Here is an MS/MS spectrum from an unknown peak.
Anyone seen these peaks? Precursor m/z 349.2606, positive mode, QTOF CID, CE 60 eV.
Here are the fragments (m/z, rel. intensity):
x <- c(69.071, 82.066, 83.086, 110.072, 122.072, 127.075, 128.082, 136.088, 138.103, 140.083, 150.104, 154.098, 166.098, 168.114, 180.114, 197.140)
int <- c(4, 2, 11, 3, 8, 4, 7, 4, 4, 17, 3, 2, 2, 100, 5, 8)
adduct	[M+H]+
neutral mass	348.2525
precursor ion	C19H33N4O2+
fragments	197.140 C9H17N4O+, 168.114 C8H14N3O+, 140.083 C6H10N3O+, 122.072 C6H8N3+, 83.086 C6H11+
formula	C19H32N4O2
rdbe	6
groups	amide; alcohol; piperidine
smiles	C1(CC(C)C)(C(=O)N2CCCC(c3nnc(CO)n3C)C2)CCCC1
